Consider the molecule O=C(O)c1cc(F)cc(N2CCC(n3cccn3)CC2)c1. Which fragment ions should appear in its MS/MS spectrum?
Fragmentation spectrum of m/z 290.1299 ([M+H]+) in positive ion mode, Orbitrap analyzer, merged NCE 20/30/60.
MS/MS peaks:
>30% at m/z 55.0541 [C4H7+],222.0925 [C12H13FNO2+],290.1302 [C15H17FN3O2+].
5-30% at m/z 166.0300 [C8H5FNO2+],168.0456 [C8H7FNO2+],194.0613 [C10H9FNO2+].
